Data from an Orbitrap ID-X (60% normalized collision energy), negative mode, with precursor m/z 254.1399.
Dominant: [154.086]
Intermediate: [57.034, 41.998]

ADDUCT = [M-H]-
FORMULA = C13H21NO4
GROUPS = carboxylic acid; carbamate; piperidine
SMILES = CC(C)(C)OC(=O)N1CCC2(CC1)CC2C(=O)O
